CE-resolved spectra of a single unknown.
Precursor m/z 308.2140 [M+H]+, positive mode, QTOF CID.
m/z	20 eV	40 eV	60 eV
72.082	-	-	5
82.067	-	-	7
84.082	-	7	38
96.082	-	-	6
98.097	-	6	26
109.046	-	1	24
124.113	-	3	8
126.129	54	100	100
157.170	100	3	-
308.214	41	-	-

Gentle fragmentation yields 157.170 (C9H21N2+) as the main ion, while stronger fragmentation makes 126.129 (C8H16N+) the main ion.
Question: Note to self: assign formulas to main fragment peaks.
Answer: 157.170 C9H21N2+, 126.129 C8H16N+, 109.046 C7H6F+, 98.097 C6H12N+, 84.082 C5H10N+
Question: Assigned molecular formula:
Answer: C17H26FN3O
Question: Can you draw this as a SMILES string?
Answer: CCCN1CCC(N(C)C(=O)NCc2ccccc2F)CC1
Question: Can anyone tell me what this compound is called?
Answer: 1-[(2-fluorophenyl)methyl]-3-methyl-3-(1-propylpiperidin-4-yl)urea
